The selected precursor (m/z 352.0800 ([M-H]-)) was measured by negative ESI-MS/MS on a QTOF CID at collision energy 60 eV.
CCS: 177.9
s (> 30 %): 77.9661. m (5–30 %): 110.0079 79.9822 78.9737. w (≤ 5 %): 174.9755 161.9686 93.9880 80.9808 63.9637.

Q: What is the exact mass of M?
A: 353.0868
Q: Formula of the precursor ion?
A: C15H18N3O3S2-
Q: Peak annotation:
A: 110.0079 C5H4NS-, 79.9822 H2NO2S-, 77.9661 NO2S-
Q: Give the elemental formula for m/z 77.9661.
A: NO2S-
Q: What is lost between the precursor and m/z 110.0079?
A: C10H14N2O3S
Q: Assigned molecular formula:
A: C15H19N3O3S2
Q: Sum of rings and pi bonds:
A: 8
Q: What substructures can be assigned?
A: sulfonamide, urea, benzene ring, thiophene
Q: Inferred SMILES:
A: Cc1ccc(CN(C)C(=O)NCc2ccc(S(N)(=O)=O)s2)cc1
